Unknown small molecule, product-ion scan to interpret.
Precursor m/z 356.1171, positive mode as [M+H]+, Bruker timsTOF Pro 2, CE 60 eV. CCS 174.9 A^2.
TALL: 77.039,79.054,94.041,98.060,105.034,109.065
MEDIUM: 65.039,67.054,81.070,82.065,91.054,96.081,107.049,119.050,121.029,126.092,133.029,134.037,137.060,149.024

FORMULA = C16H21NO6S
SMILES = COc1ccc(S(=O)(=O)N2CCOC3CCCC32)cc1CC(=O)O
